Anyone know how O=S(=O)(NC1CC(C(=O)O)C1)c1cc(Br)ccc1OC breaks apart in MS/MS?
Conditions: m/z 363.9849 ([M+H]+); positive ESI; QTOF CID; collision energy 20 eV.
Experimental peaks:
strong (>30%): 248.922 [C7H6BrO3S+] 99.044 [C5H7O2+]
medium (5-30%): 265.948 [C7H9BrNO3S+] 156.966 [C6H6Br+] 81.034 [C5H5O+] 71.049 [C4H7O+]
weak (<5%): 184.958 [C7H6BrO+] 98.058
Ion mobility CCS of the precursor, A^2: 171.3
